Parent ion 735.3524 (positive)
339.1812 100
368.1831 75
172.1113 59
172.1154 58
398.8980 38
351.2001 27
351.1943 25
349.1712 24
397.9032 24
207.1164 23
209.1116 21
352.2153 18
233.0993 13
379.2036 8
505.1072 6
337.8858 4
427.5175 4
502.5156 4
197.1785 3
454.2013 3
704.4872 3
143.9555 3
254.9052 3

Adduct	[2M+H]+
Neutral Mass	367.1741
Formula	C15H27F2N3O3S
Name	N-(4,4-difluorocyclohexyl)-2-(2-methanesulfonamidoethyl)piperidine-1-carboxamide
Smiles	CS(=O)(=O)NCCC1CCCCN1C(=O)NC1CCC(F)(F)CC1
Instrument	Bruker timsTOF Pro 2
Collision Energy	stepped 20/40/60 eV
Ccs	246.3
